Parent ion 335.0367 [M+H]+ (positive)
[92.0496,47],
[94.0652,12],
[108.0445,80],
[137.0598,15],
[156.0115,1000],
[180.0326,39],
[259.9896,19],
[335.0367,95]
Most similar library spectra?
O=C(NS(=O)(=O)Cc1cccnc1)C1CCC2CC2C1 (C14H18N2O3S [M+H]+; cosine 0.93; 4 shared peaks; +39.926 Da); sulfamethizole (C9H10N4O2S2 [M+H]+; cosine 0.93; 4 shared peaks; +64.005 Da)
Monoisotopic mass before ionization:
334.0291
Possible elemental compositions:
C14H11ClN4O2S (+0.9 ppm), C16H8F2O6 (+1.6 ppm), C11H9ClF6N2O (-4.0 ppm), C9H19O7PS2 (-4.7 ppm); 57 CHNOPSFCl formulas within 5 ppm
MolecularFormula:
C14H11ClN4O2S
Molecular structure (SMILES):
Nc1ccc(S(=O)(=O)Nc2cnc3c(Cl)cccc3n2)cc1
What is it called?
Chlorsulfaquinoxaline
Instrument:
Orbitrap ID-X
Energy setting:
NCE 20
